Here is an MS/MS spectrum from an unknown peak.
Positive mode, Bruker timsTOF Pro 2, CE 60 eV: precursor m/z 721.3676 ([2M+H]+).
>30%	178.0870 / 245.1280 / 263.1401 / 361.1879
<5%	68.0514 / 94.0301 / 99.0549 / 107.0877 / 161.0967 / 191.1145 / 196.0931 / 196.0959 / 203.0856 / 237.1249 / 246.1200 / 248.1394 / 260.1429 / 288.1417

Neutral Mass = 360.1798
Fragments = 263.1401 C14H19N2O3+, 245.1280 C14H17N2O2+, 178.0870 C10H12NO2+, 94.0301 C5H4NO+
Formula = C18H24N4O4
Smiles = CCc1nnc(C2CC(O)CN2C(=O)c2cc(O)nc(CC(C)C)c2)o1
